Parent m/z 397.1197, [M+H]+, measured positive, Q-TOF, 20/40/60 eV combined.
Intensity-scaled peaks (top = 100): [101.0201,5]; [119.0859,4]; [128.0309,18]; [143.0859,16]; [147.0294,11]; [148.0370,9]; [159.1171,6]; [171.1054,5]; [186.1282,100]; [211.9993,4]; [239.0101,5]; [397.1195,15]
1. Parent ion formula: C19H20F3N2O2S+
2. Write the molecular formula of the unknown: C19H19F3N2O2S
3. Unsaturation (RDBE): 10
4. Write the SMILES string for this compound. Cc1cc(C)cc(C2=CCN(S(=O)(=O)c3cccnc3C(F)(F)F)CC2)c1
